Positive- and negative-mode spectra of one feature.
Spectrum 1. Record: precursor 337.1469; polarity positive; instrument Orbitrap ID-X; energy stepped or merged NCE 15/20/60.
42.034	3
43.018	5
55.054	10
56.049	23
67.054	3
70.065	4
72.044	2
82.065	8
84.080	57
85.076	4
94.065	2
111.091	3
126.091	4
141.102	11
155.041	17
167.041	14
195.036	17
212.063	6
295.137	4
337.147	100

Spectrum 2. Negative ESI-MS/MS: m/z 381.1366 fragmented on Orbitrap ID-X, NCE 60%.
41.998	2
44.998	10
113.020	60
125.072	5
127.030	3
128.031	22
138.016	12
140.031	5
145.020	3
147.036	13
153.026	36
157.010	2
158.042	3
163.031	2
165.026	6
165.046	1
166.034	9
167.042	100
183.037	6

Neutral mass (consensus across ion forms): 336.1396 from 337.1469 as [M+H]+, 336.1384 from 381.1366 as [M+HCOO]-
Write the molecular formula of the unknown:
C16H18F2N4O2
Interpreted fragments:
from the [M+H]+ precursor, 195.036 C9H5F2N2O+, 167.041 C8H5F2N2+, 155.041 C7H5F2N2+, 84.080 C5H10N+, 56.049 C3H6N+
Give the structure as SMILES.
CC(=O)N1CCC(NC(=O)Cn2cnc3cc(F)c(F)cc32)CC1
